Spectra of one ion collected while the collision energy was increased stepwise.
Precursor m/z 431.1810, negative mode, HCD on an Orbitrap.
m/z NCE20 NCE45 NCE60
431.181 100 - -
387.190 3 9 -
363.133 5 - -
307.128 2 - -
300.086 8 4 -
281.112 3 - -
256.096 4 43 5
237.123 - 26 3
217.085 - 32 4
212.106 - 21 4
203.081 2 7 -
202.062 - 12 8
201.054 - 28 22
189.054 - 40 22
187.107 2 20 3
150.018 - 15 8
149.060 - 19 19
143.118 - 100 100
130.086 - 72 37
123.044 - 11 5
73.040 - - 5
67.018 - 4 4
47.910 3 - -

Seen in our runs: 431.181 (C22H27N2O7-) tops the low-energy scan, 143.118 (C7H15N2O-) tops the high-energy scan.
ADDUCT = [M-H]-
FORMULA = C22H28N2O7
CLASS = Organic acids and derivatives / Carboxylic acids and derivatives
NAME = EiM07-28458
SMILES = c1(C)c(CCC(=O)NCC(=O)NC(CC(C)C)C(=O)O)c(=O)oc2c(C)c(O)ccc12
